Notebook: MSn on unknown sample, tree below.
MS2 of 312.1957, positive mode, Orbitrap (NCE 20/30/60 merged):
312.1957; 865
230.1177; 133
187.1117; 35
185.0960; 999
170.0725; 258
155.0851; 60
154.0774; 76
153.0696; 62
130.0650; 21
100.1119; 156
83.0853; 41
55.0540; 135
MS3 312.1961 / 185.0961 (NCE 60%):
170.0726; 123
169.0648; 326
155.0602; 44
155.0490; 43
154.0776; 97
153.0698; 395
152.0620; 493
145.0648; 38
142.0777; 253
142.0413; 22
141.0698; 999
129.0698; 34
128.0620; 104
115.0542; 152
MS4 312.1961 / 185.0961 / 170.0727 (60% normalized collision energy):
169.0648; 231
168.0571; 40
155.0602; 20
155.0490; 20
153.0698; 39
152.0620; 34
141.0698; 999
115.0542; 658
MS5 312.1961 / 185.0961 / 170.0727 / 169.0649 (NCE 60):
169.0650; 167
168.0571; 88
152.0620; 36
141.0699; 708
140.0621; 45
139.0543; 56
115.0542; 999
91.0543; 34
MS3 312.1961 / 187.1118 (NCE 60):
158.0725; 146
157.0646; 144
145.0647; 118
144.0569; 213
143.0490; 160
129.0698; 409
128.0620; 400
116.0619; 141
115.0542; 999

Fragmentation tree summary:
C20H26NO2+, minus C7H13NO gives C13H13O+, minus CH3 gives C12H10O+, minus H gives C12H9O+
C20H26NO2+, minus C7H11NO gives C13H15O+
Adduct: [M+H]+
Formula: C20H25NO2
Smiles: c1cc(OC)cc2ccc(C(C)C(=O)NC3CCCCC3)cc12
